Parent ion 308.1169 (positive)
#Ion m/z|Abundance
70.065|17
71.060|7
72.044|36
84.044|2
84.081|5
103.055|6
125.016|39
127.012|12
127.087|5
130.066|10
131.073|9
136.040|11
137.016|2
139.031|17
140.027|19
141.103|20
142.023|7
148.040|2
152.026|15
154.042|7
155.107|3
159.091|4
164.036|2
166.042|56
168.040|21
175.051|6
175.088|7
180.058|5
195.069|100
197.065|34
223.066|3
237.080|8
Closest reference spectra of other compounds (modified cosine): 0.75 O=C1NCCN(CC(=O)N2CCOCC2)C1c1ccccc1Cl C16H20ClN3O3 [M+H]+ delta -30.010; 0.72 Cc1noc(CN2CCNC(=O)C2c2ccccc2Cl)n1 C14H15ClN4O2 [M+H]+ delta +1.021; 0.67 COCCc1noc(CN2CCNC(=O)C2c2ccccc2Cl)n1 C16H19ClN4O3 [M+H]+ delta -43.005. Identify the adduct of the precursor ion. [M+H]+. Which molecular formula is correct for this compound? C15H18ClN3O2. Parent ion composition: C15H19ClN3O2+. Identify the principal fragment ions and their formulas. 195.069 C10H12ClN2+, 166.042 C9H9ClN+, 141.103 C7H13N2O+, 125.016 C7H6Cl+, 72.044 C3H6NO+. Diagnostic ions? 125.016 = chlorobenzyl. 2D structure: C=CCNC(=O)CN1CCNC(=O)C1c1ccccc1Cl. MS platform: Bruker timsTOF Pro 2. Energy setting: 40 eV. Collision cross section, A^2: 168.8.
